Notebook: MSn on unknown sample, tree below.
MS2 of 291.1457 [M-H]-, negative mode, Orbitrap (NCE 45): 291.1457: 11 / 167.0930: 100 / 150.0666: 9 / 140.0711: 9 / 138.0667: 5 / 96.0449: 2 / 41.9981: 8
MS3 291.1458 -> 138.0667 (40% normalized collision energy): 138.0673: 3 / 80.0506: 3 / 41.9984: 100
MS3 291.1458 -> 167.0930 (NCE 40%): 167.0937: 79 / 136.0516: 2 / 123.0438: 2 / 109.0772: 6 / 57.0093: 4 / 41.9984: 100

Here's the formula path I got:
C14H19N4O3- -(C8H11NO2)-> C6H8N3O-
C14H19N4O3- -(C7H8O2)-> C7H11N4O-
{"formula": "C14H20N4O3", "smiles": "O=C(C1CC2CCC1O2)N1CCC(c2n[nH]c(=O)[nH]2)CC1", "name": "5-{1-[(1S,2R,4R)-7-oxabicyclo[2.2.1]heptane-2-carbonyl]piperidin-4-yl}-2,3-dihydro-1H-1,2,4-triazol-3-one"}
